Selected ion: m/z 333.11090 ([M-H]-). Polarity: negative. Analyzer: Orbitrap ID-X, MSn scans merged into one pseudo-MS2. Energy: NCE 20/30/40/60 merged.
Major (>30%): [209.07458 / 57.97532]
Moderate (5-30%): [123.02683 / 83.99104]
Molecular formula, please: C17H22N2OS2
Exercise: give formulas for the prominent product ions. 209.07458 C10H13N2OS-; 83.99104 C3H2NS-; 57.97532 CNS-
Resolved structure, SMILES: O=C1C(CSCc2ccccc2)NC(=S)N1C1CCCCC1
